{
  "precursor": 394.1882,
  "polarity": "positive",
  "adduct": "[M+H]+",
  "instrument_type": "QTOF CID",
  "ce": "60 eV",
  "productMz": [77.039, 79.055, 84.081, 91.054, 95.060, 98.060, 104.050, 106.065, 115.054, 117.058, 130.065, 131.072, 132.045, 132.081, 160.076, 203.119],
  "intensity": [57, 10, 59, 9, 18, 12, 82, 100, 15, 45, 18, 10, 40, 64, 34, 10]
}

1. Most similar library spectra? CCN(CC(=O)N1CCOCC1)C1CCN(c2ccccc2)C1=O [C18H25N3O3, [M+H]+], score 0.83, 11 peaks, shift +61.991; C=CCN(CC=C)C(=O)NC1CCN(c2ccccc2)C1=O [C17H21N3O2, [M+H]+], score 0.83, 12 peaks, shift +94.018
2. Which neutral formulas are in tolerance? C16H32ClF3NO2P (-0.5 ppm), C10H26ClF2N9O3 (-1.5 ppm), C21H23N5O3 (+2.1 ppm), C19H20FN9 (-4.2 ppm), C19H30F3NS2 (+9.5 ppm); 82 CHNOPSFCl formulas within 10 ppm
3. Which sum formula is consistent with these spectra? C21H23N5O3
4. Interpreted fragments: 132.081 C9H10N+, 106.065 C7H8N+, 104.050 C7H6N+
5. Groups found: amide, lactam, benzene ring, pyrazole
6. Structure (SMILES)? CCN(C(=O)c1cc(Cn2cc(C)cn2)on1)C1CCN(c2ccccc2)C1=O
